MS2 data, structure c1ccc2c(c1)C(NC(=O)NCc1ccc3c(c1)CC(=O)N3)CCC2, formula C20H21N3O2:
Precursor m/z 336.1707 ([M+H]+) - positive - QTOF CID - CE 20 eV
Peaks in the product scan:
s [> 30 %]: 131.086 [C10H11+] 134.061 [C8H8NO+] 146.061 [C9H8NO+]
m [5–30 %]: 203.119 [C12H15N2O+] 206.093 [C10H12N3O2+] 336.172 [C20H22N3O2+]
w [≤ 5 %]: 73.041 [C2H5N2O+]
